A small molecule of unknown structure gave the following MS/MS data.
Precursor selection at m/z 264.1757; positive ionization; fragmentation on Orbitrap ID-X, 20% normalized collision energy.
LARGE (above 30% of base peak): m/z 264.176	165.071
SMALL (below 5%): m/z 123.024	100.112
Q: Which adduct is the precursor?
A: [M+H]+
Q: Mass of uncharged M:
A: 263.1685
Q: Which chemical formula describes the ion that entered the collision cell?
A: C16H23FNO+
Q: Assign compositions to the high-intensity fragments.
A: 165.071 C10H10FO+, 123.024 C7H4FO+
Q: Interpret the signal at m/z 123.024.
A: C7H4FO+
Q: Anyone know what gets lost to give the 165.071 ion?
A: C6H13N
Q: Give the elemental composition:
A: C16H22FNO
Q: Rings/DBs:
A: 6
Q: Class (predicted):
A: Organooxygen compounds / Carbonyl compounds
Q: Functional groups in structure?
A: ketone; tertiary amine; benzene ring; piperidine; aryl fluoride
Q: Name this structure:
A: Melperone
Q: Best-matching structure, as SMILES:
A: CC1CCN(CCCC(=O)c2ccc(F)cc2)CC1
